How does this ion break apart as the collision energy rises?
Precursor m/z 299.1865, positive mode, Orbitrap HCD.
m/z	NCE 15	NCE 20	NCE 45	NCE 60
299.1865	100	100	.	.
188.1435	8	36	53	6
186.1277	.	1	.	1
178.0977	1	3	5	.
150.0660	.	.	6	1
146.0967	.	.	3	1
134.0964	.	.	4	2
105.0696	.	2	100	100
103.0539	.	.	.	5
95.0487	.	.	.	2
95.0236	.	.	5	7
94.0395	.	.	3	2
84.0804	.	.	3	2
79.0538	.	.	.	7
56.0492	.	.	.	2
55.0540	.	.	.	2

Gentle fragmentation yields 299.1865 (C17H23N4O+) as the main ion, while stronger fragmentation makes 105.0696 (C8H9+) the main ion.
adduct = [M+H]+
fragments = 188.1435 C13H18N+, 105.0696 C8H9+
formula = C17H22N4O
smiles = O=C(NC1CCN(CCc2ccccc2)CC1)c1ccn[nH]1
